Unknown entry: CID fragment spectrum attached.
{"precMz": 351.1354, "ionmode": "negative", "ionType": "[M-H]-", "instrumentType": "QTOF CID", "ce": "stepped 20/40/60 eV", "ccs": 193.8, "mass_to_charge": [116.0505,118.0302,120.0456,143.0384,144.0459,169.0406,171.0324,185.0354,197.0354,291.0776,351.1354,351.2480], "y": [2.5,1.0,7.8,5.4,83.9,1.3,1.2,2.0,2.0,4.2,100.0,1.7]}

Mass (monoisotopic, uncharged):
352.1423
Composition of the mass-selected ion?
C20H19N2O4-
For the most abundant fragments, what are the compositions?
291.0776 C17H11N2O3-, 144.0459 C9H6NO-, 143.0384 C9H5NO-
What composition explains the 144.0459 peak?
C9H6NO-
Product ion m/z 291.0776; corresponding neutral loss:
C3H8O
Predicted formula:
C20H20N2O4
How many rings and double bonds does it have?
12
Groups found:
amide, alcohol, methoxy, benzene ring, pyridine
Best-matching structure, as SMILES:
COc1ccc(C(CCO)NC(=O)c2c[nH]c(=O)c3ccccc23)cc1
Compound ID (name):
N-[3-hydroxy-1-(4-methoxyphenyl)propyl]-1-oxo-1,2-dihydroisoquinoline-4-carboxamide
